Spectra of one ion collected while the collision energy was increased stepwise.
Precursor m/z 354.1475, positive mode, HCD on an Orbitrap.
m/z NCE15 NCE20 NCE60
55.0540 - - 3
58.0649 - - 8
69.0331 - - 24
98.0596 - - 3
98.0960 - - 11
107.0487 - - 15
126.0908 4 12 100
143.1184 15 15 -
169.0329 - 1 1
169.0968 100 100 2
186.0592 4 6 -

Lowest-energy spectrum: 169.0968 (C8H13N2O2+) on top. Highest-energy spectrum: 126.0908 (C7H12NO+) on top.
1. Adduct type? [M+H]+
2. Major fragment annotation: 169.0968 C8H13N2O2+, 143.1184 C7H15N2O+, 126.0908 C7H12NO+, 107.0487 C7H7O+, 98.0960 C6H12N+, 69.0331 C4H5O+
3. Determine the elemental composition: C16H23N3O4S
4. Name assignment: 1-[(4-methanesulfonylphenyl)methyl]-3-[1-(2-oxopyrrolidin-1-yl)propan-2-yl]urea
5. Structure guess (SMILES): CC(CN1CCCC1=O)NC(=O)NCc1ccc(S(C)(=O)=O)cc1
